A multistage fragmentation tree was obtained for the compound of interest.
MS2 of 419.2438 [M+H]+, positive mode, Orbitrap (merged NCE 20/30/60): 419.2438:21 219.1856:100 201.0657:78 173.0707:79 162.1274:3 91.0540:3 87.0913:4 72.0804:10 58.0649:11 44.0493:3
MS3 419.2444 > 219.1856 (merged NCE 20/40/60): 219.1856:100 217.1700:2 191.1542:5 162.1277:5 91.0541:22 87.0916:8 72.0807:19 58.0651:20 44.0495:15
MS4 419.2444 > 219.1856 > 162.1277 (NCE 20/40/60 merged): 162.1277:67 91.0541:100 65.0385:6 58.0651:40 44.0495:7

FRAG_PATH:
C25H31N4O2+ -(C11H8N2O2)-> C14H23N2+ -(C3H7N)-> C11H16N+
Formula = C25H30N4O2
Smiles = O=C(CCc1nc2ccccc2c(=O)[nH]1)N1CCCN(CCCc2ccccc2)CC1
